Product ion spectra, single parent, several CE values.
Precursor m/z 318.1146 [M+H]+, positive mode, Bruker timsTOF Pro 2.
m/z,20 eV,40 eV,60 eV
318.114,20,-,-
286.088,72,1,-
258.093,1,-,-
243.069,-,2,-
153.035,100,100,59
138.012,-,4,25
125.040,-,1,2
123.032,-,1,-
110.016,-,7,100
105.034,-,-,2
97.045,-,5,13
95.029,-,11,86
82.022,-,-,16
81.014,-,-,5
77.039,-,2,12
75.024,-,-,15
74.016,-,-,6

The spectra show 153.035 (C8H6FO2+) as the strongest signal at low energy, with 110.016 (C6H3FO+) taking its place at high energy.
MS2 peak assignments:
286.088 C16H13FNO3+; 153.035 C8H6FO2+; 138.012 C7H3FO2+; 110.016 C6H3FO+; 97.045 C6H6F+; 95.029 C6H4F+; 82.022 C5H3F+
Write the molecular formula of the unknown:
C17H16FNO4
Propose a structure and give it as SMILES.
COC(=O)c1cc(C)cc(NC(=O)c2cc(F)ccc2OC)c1
